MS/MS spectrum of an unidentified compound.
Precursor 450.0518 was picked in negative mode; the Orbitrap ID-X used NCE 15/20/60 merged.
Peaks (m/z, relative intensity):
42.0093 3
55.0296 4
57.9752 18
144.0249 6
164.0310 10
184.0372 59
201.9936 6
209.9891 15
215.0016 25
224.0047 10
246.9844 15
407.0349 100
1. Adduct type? [M-H]-
2. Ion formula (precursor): C18H12ClF3N7S-
3. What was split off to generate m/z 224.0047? C9H5F3N4
4. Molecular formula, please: C18H13ClF3N7S
5. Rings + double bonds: 14
6. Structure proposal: Cn1c(SCc2nnnn2-c2ccc(C(F)(F)F)cc2)nnc1-c1ccccc1Cl
